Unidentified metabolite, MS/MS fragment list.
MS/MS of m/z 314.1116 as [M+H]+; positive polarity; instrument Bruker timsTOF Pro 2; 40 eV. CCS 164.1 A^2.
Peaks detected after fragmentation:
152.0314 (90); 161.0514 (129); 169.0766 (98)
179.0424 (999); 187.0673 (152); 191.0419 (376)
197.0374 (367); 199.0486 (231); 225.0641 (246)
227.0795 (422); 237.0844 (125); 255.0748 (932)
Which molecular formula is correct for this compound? C14H14F3N3O2
Candidate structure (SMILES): CNC(=O)C1CN(c2cc(C#N)ccc2C(F)(F)F)CCO1
Library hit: 4-[5-cyano-2-(trifluoromethyl)phenyl]-N-methylmorpholine-2-carboxamide
